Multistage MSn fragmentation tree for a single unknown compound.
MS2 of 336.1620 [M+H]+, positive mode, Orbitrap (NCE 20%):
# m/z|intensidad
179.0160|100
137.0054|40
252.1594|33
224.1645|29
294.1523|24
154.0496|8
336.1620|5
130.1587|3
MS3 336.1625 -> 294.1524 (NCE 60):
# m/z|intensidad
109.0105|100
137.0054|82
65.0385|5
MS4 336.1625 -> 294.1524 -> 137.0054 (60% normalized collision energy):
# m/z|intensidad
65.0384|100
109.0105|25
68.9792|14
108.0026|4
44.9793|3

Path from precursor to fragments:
C18H26NO3S+ -(C2H2O)-> C16H24NO2S+ -(C9H19NO)-> C7H5OS+
Formula: C18H25NO3S
Smiles: CCCCC(CC)CN1C(=O)C(O)=C(C(C)=O)C1c1cccs1
